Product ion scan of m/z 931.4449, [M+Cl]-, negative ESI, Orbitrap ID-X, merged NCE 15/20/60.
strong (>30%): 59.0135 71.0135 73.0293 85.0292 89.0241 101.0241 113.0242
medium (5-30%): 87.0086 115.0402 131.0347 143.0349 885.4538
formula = C46H72O17
smiles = CC(=O)OC1CC2=CCC3C4CC5OC6(CCC(C)CO6)C(C)C5C4(C)CCC3C2(C)C(OC2OC(C)C(O)C(OC3OCC(O)C(O)C3O)C2OC2OC(C)C(O)C(O)C2O)C1
name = ophiopojaponin C
